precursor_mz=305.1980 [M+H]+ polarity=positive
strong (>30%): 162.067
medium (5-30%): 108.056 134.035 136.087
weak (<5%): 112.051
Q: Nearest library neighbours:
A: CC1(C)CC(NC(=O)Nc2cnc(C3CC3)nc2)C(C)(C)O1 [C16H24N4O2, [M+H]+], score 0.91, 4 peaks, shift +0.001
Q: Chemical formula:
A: C16H24N4O2
Q: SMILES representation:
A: O=C(NCC1(O)CCCCCC1)Nc1cnc(C2CC2)nc1
Q: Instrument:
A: Bruker timsTOF Pro 2
Q: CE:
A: 40 eV
Q: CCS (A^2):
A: 181.6
